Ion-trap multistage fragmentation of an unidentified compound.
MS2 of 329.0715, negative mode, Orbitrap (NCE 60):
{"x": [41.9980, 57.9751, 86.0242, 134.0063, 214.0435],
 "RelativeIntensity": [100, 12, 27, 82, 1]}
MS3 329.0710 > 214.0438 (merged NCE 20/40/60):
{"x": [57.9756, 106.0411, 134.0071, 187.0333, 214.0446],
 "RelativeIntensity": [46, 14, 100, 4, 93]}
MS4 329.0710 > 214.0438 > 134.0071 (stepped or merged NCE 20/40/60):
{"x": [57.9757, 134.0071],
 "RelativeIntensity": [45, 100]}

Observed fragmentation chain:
C15H13N4O3S- -(C4H5NO3)-> C11H8N3S- -(C4H4N2)-> C7H4NS-
Adduct	[M-H]-
Formula	C15H14N4O3S
Smiles	n1c(-c2nccnc2C(=O)NC(CO)CO)sc2ccccc12
